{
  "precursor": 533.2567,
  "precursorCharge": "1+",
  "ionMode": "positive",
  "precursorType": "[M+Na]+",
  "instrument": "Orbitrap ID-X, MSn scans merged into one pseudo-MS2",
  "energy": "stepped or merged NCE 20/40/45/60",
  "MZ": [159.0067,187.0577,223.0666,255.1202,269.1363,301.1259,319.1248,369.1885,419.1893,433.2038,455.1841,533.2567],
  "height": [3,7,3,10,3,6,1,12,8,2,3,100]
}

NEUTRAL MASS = 510.2676
FORMULA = C23H42O12
PRECURSOR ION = C23H42NaO12+
FRAGMENTS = 419.1893 C17H32NaO10+; 369.1885 C17H30NaO7+; 255.1202 C11H20NaO5+
CLASS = Peptidomimetics / Depsipeptides
SMILES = O=C(OCC(O)C(O)C(O)C(O)CO)C(OC(=O)C(OC(=O)C(O)C(C)CC)C(C)C)C(C)CC
